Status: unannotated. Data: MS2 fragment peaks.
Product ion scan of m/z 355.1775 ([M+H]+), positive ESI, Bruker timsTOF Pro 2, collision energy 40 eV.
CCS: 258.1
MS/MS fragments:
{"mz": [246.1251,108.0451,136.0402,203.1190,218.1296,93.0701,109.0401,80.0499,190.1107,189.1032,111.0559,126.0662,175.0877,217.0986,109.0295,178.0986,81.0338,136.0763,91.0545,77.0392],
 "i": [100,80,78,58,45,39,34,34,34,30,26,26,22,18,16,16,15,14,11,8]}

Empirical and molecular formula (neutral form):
C19H22N4O3
Connectivity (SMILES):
O=C(c1ocnc1C1CC1)N1CC2CCCC2(c2nnc(C3CC3)o2)C1
